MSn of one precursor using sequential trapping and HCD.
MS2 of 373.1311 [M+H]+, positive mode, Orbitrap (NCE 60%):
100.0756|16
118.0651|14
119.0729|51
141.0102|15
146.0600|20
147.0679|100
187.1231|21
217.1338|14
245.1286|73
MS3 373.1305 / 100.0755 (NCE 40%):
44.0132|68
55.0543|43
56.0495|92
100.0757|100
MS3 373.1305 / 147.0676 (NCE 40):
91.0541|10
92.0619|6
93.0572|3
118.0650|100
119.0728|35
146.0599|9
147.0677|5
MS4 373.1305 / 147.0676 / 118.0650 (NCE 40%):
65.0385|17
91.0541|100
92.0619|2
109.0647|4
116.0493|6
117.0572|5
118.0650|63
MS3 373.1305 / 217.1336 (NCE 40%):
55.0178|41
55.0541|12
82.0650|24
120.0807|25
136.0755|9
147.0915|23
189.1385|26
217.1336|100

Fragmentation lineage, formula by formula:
C20H22ClN2O3+, minus C15H12ClNO2 gives C5H10NO+
C20H22ClN2O3+, minus C7H5ClO2 gives C13H17N2O+
Question: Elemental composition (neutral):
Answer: C20H21ClN2O3
Question: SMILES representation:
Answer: Cc1ccc(NC(=O)COc2ccc(Cl)cc2)cc1N1CCCCC1=O
